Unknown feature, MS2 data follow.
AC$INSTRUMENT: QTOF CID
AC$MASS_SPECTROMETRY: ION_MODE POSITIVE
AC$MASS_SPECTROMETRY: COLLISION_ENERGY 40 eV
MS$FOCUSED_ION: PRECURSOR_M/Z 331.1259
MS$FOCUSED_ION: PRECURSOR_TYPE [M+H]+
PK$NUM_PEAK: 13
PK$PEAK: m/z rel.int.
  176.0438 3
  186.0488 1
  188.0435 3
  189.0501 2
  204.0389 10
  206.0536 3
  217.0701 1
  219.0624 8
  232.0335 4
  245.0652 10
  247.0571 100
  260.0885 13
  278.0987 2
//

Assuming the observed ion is [M+H]+, M is 331.1259 - 1.0073 = 330.1186 Da.
66 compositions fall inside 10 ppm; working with C18H16F2N2O2 (+1.9 ppm; RDBE 11).
Explained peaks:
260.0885 C15H12F2NO+, loss of C3H5NO
247.0571 C14H9F2O2+, loss of C4H8N2
245.0652 C14H9F2NO+, loss of C4H8NO
232.0335 C13H6F2O2+, loss of C5H11N2
219.0624 C13H9F2O+, loss of C5H8N2O
204.0389 C12H6F2O+, loss of C6H11N2O
Cleavage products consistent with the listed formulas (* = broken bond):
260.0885 *CN(C)C(=O)c1ccc(-c2ccc(*)cc2F)cc1F
247.0571 *C(=O)c1ccc(-c2ccc(OC)cc2F)cc1F
245.0652 *c1ccc(-c2ccc(C(=O)N(*)C)c(F)c2)c(F)c1
232.0335 *Oc1ccc(-c2ccc(C(*)=O)c(F)c2)c(F)c1
Structure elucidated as COc1ccc(-c2ccc(C(=O)N(C)CCC#N)c(F)c2)c(F)c1; its formula is C18H16F2N2O2.
